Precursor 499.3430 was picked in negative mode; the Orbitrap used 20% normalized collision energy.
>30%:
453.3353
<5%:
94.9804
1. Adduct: [M+HCOO]-
2. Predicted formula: C30H46O3
3. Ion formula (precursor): C31H47O5-
4. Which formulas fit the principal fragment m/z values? 453.3353 C30H45O3-
5. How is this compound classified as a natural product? Terpenoids; Triterpenoids; Lupane triterpenoids
6. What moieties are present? carboxylic acid, ketone, steroid-type tetracycle
7. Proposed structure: C=C(C)C1CCC2(C(=O)O)CCC3(C)C(CCC4C5(C)CCC(=O)C(C)(C)C5CCC43C)C12
8. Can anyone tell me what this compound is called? Betulonic acid
9. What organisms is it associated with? Viscum coloratum, Monteverdia cuzcoina, Maytenus boaria and others
